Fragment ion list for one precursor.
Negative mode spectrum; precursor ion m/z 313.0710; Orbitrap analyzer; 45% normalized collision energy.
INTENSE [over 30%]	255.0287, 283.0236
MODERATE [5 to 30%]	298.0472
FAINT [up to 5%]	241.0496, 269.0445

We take [M-H]-, so the intact neutral weighs 313.0710 + 1.0073 = 314.0783 Da.
5 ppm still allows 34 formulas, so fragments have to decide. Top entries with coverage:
C15H16F2O3S -1.7 ppm, 100%
C9H15F5O6 -1.9 ppm, 100%
C17H14O6 -2.4 ppm, 100%
C8H16FN4O6P -2.8 ppm, 100%
C9H16ClFN4O5 -3.3 ppm, 100%
Rather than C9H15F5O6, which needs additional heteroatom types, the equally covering C17H14O6 is selected (-2.4 ppm, RDBE 11).
Fragment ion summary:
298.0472 C16H10O6-, loss of a methyl radical (CH3)
283.0236 C15H7O6-, loss of C2H6
269.0445 C15H9O5-, loss of C2H4O
255.0287 C14H7O5-, loss of C3H6O
Fragment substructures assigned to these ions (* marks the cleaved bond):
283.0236 *Oc1ccc(-c2oc3cc(O)cc(O)c3c(=O)c2O*)cc1
NP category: Shikimates and Phenylpropanoids / Flavonoids / Flavonols
Natural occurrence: Tanacetum microphyllum, Agnorhiza bolanderi and 7 more
The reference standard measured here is Ermanin, C17H14O6, COc1ccc(-c2oc3cc(O)cc(O)c3c(=O)c2OC)cc1.
